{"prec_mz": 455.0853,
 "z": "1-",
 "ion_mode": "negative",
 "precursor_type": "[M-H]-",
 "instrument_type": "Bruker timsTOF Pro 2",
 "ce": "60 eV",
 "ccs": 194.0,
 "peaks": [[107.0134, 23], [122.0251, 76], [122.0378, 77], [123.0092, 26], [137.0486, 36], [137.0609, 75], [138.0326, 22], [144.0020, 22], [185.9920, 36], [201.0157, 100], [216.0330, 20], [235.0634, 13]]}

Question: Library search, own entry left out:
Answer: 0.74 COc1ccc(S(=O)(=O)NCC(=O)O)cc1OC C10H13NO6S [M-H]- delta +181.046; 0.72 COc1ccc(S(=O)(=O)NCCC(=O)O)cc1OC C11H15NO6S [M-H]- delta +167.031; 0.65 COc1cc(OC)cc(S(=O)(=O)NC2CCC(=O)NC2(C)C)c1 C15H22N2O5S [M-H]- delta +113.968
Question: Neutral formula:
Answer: C20H22ClFN2O5S
Question: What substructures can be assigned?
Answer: amide, methoxy, sulfonamide, benzene ring, piperidine, aryl fluoride, aryl chloride
Question: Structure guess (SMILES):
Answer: c1c(S(=O)(=O)N2CCC(C(=O)Nc3cc(Cl)ccc3F)CC2)ccc(OC)c1OC
